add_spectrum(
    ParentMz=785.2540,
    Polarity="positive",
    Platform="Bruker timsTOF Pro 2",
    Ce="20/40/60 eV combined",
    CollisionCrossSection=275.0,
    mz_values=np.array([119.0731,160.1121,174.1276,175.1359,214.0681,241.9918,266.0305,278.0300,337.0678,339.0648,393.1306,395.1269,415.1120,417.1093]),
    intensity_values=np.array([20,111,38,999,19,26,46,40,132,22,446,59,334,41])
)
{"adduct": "[2M+H]+", "neutral_mass": "392.1228", "formula": "C19H24N2O3S2", "fragments": "337.0678 C15H17N2O3S2+; 266.0305 C12H12NO2S2+; 175.1359 C12H17N+; 174.1276 C12H16N+; 160.1121 C11H14N+", "smiles": "CC(=O)NCc1ccc(S(=O)(=O)N2CCc3cc(C(C)(C)C)ccc32)s1", "name": "N-({5-[(5-tert-butyl-2,3-dihydro-1H-indol-1-yl)sulfonyl]thiophen-2-yl}methyl)acetamide"}
